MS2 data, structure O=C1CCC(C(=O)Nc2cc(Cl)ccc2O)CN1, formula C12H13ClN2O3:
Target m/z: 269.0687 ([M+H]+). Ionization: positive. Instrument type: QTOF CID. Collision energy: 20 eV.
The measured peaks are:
above 30% of base peak: [98.0608 [C5H8NO+]	269.0691 [C12H14ClN2O3+]	126.0554 [C6H8NO2+]	240.0433 [C11H11ClNO3+]]
5-30%: [222.0321 [C11H9ClNO2+]	144.0224 [C6H7ClNO+]	70.0668 [C4H8N+]]
